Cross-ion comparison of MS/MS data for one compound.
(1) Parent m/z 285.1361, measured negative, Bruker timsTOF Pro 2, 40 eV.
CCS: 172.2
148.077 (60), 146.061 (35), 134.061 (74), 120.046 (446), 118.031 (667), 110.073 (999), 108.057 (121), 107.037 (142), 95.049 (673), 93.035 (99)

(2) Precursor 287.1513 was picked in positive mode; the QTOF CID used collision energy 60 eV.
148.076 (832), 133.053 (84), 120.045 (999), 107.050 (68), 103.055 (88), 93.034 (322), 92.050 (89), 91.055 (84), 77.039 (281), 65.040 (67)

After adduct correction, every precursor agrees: 286.1434 from 285.1361 as [M-H]-; 286.1440 from 287.1513 as [M+H]+.
Suggest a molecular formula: C15H18N4O2
Exercise: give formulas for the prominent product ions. from the [M-H]- precursor, 120.046 C7H6NO-, 118.031 C7H4NO-, 110.073 C5H8N3-, 108.057 C5H6N3-, 95.049 C6H7O-
Substance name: 2-(3,4-dihydro-2H-1,4-benzoxazin-4-yl)-N-(1,3-dimethyl-1H-pyrazol-5-yl)acetamide
Structure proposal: C1CN(CC(=O)Nc2cc(C)nn2C)c2ccccc2O1
